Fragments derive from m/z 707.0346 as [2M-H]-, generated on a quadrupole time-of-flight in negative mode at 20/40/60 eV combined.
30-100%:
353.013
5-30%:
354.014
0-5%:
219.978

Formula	C11H10N6O4S2
